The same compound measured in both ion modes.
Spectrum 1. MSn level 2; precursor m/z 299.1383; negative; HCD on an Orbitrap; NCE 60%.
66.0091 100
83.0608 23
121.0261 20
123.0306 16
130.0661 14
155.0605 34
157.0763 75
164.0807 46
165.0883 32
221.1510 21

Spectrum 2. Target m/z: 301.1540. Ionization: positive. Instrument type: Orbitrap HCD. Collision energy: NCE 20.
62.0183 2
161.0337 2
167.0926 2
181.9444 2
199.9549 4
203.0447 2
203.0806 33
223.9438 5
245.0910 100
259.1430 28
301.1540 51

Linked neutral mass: 300.1456 from 299.1383 as [M-H]-, 300.1467 from 301.1540 as [M+H]+
Suggest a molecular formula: C12H21ClN6O. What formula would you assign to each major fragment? from the [M-H]- precursor, 221.1510 C10H17N6-; 165.0883 C6H9N6-; 164.0807 C6H8N6-; 83.0608 C4H7N2-. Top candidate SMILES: CCCCN(NC(C)=O)c1nc(Cl)nc(NC(C)C)n1.
